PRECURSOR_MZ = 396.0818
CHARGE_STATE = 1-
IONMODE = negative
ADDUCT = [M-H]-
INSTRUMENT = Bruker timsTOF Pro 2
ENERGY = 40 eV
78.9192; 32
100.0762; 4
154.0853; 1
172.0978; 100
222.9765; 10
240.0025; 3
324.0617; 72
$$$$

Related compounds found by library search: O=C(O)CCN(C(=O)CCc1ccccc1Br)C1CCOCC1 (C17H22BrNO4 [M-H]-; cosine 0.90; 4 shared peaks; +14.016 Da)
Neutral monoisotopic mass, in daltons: 397.0889
Provide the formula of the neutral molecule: C18H24BrNO4
What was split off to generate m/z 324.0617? C3H4O2
Sum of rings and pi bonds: 7
Propose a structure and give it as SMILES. Cc1cc(CCC(=O)N(CCC(=O)O)C2CCOCC2)ccc1Br
